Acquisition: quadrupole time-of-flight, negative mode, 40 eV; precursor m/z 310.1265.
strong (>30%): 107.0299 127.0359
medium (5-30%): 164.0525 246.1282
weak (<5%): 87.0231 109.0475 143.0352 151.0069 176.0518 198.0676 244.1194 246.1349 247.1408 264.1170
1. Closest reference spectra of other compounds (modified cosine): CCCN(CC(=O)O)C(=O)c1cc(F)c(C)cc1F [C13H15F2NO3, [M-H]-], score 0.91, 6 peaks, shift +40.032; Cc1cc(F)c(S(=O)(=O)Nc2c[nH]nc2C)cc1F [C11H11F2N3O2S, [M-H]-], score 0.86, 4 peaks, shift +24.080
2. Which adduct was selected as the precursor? [M-H]-
3. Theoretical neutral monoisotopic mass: 311.1333
4. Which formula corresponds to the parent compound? C16H19F2NO3
5. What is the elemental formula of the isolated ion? C16H18F2NO3-
6. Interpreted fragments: 264.1170 C15H17FO3-; 246.1282 C15H17FNO-; 127.0359 C7H5F2-; 107.0299 C7H4F-
7. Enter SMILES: Cc1cc(F)c(C(=O)N2CCCC(CCC(=O)O)C2)cc1F
8. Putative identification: 3-[1-(2,5-difluoro-4-methylbenzoyl)piperidin-3-yl]propanoic acid
